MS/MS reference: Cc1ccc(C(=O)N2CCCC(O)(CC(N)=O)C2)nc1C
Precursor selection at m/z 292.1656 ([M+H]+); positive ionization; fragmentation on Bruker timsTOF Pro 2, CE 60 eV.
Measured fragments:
     mass/charge    INTENSITY [%]              Ion
--------------------------------------------------
         77.0388               73            C6H5+
         79.0544               72            C6H7+
         82.0657                3           C5H8N+
         96.0812                6          C6H10N+
        106.0653              100           C7H8N+
Ion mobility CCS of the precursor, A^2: 164.0
